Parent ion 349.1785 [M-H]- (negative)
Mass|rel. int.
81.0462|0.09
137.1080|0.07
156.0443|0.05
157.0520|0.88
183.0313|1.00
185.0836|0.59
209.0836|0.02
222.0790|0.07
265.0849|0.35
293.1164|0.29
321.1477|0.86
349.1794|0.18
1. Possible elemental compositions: C19H22N6O (+0.8 ppm), C21H28F2S (-6.3 ppm), C16H32ClN2O2P (-9.2 ppm), C18H29F3OS (-9.6 ppm); 44 CHNOPSFCl formulas within 10 ppm
2. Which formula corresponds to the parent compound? C19H22N6O
3. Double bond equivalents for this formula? 12
4. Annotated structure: CCC(C)n1nc(C(=O)Nc2nc3cc(C#N)ccc3n2CC)cc1C
5. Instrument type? Bruker timsTOF Pro 2
6. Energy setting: 40 eV
7. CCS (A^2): 190.7
